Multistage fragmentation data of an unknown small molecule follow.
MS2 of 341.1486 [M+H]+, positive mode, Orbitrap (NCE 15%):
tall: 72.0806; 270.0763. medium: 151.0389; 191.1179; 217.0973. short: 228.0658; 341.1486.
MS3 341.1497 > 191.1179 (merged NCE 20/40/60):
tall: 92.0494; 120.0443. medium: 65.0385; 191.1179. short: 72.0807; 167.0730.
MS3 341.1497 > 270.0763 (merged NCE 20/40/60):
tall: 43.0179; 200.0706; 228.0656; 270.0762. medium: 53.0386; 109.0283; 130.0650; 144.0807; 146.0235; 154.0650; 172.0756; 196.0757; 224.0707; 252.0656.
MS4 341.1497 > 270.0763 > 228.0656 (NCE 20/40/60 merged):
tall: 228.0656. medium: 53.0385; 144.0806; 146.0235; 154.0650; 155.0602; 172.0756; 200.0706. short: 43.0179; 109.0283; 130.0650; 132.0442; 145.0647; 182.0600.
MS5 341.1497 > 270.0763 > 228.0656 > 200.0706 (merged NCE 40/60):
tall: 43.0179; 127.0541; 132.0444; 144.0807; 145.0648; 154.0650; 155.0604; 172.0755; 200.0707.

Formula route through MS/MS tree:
C19H21N2O4+ -(C8H6O3)-> C11H15N2O+
C19H21N2O4+ -(C4H9N)-> C15H12NO4+ -(C2H2O)-> C13H10NO3+ -(CO)-> C12H10NO2+
Best-fit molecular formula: C19H20N2O4
Putative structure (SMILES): c1cccc(NC(=O)c2c(C)cc(=O)oc2C)c1C(=O)N1CCCC1
